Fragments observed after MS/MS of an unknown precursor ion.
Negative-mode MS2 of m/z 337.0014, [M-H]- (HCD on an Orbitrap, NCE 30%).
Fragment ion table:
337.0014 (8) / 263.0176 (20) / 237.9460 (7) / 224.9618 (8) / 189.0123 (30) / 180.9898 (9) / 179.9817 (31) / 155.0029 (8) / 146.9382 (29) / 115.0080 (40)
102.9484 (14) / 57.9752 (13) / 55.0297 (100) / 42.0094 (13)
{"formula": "C11H10N6OS3", "smiles": "Cn1nnnc1SCC(=O)Nc1nc(-c2cccs2)cs1"}
